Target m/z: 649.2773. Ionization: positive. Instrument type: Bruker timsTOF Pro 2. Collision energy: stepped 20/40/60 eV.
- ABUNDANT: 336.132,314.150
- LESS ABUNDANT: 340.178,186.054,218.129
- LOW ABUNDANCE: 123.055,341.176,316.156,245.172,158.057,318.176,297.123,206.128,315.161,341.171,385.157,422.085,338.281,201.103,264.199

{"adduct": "[2M+Na]+", "neutral_mass": "313.1426", "formula": "C17H19N3O3", "rdbe": "10", "smiles": "Cc1nc(C(=O)N2CC(C)C(C(N)=O)C2)c(-c2ccccc2)o1"}
